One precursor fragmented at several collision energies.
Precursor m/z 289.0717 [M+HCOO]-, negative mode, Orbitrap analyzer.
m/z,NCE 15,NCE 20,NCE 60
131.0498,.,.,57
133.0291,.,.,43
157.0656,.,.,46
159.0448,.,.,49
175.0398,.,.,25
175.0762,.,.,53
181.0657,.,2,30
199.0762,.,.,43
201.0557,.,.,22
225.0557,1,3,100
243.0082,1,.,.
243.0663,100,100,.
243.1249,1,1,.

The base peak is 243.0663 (C14H11O4-) when the collision energy is low and 225.0557 (C14H9O3-) when it is high.
Question: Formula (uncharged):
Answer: C14H12O4
Question: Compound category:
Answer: Stilbenes
Question: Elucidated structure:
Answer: Oc1cc(O)cc(C=Cc2c(O)cccc2O)c1
Question: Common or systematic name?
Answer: Gnetol
